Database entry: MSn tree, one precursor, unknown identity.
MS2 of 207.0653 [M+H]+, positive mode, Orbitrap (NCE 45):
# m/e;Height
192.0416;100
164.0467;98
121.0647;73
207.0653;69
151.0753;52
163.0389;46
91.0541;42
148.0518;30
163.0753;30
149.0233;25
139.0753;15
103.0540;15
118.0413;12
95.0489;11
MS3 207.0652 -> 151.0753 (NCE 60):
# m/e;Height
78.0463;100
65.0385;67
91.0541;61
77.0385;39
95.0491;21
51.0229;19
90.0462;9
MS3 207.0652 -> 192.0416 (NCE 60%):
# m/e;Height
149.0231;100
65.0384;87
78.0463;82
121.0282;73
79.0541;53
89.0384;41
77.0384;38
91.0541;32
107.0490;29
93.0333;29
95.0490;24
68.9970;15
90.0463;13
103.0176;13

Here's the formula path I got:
C11H11O4+ -(C2O2)-> C9H11O2+
C11H11O4+ -(CH3)-> C10H8O4+
Which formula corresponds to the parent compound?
C11H10O4
SMILES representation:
COc1cc(OC)c2ccc(=O)oc2c1
Any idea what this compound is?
citropten
